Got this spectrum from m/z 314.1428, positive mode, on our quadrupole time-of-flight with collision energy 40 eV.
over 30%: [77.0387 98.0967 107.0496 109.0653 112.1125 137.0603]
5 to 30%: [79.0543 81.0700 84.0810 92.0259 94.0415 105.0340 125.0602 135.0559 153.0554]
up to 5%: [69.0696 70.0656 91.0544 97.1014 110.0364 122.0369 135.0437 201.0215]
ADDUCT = [M+H]+
FORMULA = C15H23NO4S
SMILES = COc1ccc(OC)c(S(=O)(=O)N2C(C)CCCC2C)c1
